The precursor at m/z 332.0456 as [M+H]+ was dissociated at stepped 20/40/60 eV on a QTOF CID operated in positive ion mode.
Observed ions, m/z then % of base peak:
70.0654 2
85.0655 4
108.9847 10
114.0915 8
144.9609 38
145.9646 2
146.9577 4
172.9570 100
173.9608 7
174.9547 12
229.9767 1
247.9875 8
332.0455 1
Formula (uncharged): C14H15Cl2NO4
Which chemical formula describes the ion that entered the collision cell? C14H16Cl2NO4+
Any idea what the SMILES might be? O=C(O)CN(C(=O)c1ccc(Cl)c(Cl)c1)C1CCOCC1
